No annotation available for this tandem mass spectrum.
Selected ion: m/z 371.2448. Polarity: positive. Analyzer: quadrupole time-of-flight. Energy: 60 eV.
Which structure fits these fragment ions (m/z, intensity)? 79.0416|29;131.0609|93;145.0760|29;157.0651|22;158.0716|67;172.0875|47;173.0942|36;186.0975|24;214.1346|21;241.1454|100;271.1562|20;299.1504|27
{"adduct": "[M+H]+", "neutral_mass": "370.2369", "precursor_ion": "C21H31N4O2+", "fragments": "241.1454 C14H17N4+, 172.0875 C10H10N3+, 158.0716 C9H8N3+, 145.0760 C9H9N2+, 79.0416 C5H5N+", "formula": "C21H30N4O2", "smiles": "COC(CC(C)C)C(=O)N1Cc2cnn(-c3ccncc3)c2CC(C)(C)C1"}
